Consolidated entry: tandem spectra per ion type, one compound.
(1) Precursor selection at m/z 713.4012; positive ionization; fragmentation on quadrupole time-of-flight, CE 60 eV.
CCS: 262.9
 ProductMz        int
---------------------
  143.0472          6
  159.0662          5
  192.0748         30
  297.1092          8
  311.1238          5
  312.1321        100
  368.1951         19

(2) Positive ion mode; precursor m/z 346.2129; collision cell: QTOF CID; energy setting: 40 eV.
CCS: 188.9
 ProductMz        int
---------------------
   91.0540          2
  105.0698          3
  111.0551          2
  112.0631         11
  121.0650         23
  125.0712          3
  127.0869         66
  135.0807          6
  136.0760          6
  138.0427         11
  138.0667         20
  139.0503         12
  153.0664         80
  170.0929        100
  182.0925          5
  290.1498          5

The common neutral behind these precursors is 345.2060 from 713.4012 as [2M+Na]+; 345.2056 from 346.2129 as [M+H]+.
{"formula": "C19H27N3O3", "fragments": "from the [M+H]+ precursor, 170.0929 C7H12N3O2+, 153.0664 C7H9N2O2+, 138.0667 C6H8N3O+, 127.0869 C6H11N2O+, 121.0650 C8H9O+", "smiles": "CC(C)(C)Oc1cc(C)ccc1CNC(=O)c1c(C)nn(C)c1OC"}
